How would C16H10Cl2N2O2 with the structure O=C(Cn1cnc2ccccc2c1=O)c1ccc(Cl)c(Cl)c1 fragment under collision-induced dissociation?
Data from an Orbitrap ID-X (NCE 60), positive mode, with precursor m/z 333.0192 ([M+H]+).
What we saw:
- 92.0492: 2
- 104.0492: 3
- 120.0441: 3
- 122.9994: 5 "C7H4Cl+"
- 130.0285: 4 "C8H4NO+"
- 132.0442: 36
- 147.0551: 28 "C8H7N2O+"
- 158.9761: 100 "C7H5Cl2+"
- 160.0629: 5 "C9H8N2O+"
- 167.0132: 2
- 172.9554: 7 "C7H3Cl2O+"
